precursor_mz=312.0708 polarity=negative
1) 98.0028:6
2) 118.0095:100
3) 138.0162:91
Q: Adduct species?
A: [M-H]-
Q: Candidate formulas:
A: C15H9F2N5O (+1.8 ppm), C14H13F2NO5 (+6.1 ppm), C12H15F4NO2S (+6.8 ppm); 52 CHNOPSFCl formulas within 10 ppm
Q: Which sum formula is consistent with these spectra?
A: C15H9F2N5O
Q: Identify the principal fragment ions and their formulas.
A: 138.0162 C7H2F2N-, 118.0095 C7HFN-, 98.0028 C7N-
Q: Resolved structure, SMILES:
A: Cn1[nH]cc2c(=NC(=O)c3c(F)cc(C#N)cc3F)ccnc1-2
Q: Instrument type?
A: Bruker timsTOF Pro 2
Q: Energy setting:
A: 40 eV
Q: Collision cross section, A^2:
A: 180.3
